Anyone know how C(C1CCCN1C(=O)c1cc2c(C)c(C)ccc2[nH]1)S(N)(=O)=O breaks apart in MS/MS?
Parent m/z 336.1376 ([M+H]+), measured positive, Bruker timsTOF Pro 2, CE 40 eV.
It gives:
strong | 172.0764 [C11H10NO+]
medium | 144.0815 [C10H10N+], 117.0705
weak | 165.0692 [C5H13N2O2S+], 148.0428 [C5H10NO2S+]
Collision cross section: 179.9
